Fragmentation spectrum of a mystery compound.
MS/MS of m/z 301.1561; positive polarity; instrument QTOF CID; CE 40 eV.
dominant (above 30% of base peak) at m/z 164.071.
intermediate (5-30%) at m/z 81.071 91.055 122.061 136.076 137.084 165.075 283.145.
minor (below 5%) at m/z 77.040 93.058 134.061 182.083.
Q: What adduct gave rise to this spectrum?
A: [M+H]+
Q: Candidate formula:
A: C17H20N2O3
Q: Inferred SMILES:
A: COc1ccc(C)cc1NC(=O)c1noc2c1CCCCC2
